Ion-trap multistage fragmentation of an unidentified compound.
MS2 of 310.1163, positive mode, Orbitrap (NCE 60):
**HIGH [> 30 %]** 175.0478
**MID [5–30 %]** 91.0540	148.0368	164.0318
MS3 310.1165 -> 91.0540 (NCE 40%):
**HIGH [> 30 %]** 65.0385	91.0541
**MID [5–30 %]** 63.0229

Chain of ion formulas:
C15H15F3N3O+ -(C8H8F3N3O)-> C7H7+
ADDUCT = [M+H]+
FORMULA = C15H14F3N3O
SMILES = O=C(CNc1ccc(C(F)(F)F)cn1)NCc1ccccc1
